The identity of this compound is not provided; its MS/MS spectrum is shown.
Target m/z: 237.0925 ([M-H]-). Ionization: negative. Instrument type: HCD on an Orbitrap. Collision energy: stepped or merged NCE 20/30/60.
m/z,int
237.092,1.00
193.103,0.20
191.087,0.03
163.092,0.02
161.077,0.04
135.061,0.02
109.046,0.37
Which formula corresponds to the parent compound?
C13H15FO3
Q: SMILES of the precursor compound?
O=C(O)C1(Cc2ccc(F)cc2)CCCCO1
Proper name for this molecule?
2-[(4-fluorophenyl)methyl]oxane-2-carboxylic acid
